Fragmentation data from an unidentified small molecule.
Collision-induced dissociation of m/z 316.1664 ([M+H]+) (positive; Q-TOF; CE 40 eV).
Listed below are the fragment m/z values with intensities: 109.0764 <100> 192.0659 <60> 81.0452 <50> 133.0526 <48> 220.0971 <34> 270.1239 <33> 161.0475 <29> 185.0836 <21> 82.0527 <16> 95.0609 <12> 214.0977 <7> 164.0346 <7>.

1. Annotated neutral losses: C2H6O (ethanol) to 270.1239
2. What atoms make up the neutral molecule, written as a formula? C17H21N3O3
3. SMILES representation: CCOC(=O)c1ccc2c(c1)N(Cc1ccnn1CC)CCO2
